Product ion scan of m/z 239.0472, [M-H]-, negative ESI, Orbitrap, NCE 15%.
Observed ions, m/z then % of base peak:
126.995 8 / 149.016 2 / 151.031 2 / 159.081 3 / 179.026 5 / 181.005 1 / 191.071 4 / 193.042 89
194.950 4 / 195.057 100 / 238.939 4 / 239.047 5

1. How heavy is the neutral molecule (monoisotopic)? 240.0553
2. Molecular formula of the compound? C12H13ClO3
3. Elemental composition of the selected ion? C12H12ClO3-
4. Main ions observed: 195.057 C11H12ClO-; 193.042 C11H10ClO-; 179.026 C10H8ClO-
5. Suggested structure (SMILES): O=C(O)C1(c2ccc(Cl)cc2)CCOCC1
